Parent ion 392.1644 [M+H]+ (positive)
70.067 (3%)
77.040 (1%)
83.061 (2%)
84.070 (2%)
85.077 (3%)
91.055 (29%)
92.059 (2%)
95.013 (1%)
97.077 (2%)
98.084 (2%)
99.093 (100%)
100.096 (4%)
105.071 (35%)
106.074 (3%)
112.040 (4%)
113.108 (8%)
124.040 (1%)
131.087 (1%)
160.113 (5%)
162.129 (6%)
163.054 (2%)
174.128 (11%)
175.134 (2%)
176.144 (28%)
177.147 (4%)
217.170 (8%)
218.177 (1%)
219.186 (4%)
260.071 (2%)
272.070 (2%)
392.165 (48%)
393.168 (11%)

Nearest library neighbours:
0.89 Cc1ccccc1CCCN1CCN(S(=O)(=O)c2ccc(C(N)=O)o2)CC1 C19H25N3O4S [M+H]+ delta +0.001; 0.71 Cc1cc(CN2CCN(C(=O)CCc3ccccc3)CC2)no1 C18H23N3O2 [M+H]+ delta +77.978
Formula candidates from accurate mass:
C19H25N3O4S (+1.4 ppm), C18H27ClFNO5 (+2.4 ppm), C19H25F4NOS (-5.6 ppm), C13H23FN7O4P (+9.7 ppm); 106 CHNOPSFCl formulas within 10 ppm
What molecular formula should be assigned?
C19H25N3O4S
Deduce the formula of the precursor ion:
C19H26N3O4S+
Signature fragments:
91.055 = benzyl/tropylium
Annotated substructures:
amide, tertiary amine, sulfonamide, benzene ring, piperazine, furan
Best-matching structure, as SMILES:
CC(CCN1CCN(S(=O)(=O)c2ccc(C(N)=O)o2)CC1)c1ccccc1
Assigned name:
5-{[4-(3-phenylbutyl)piperazin-1-yl]sulfonyl}furan-2-carboxamide
Which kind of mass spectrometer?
Bruker timsTOF Pro 2
Collision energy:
40 eV
Collision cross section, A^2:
187.0
